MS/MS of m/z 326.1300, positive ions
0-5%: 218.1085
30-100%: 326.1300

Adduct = [M+H]+
Candidate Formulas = C18H16FN3O2 (+0.2 ppm), C11H24N3O4PS (+0.6 ppm), C11H21F5NO2P (-0.9 ppm); 25 CHNOPSFCl formulas within 5 ppm
Formula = C18H16FN3O2
Precursor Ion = C18H17FN3O2+
Rdbe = 12
Groups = benzene ring, pyrimidine, aryl fluoride
Smiles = c1cc(F)cc2c(N(C)CC3COc4ccccc4O3)ncnc12
Instrument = Orbitrap ID-X
Collision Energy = NCE 20%
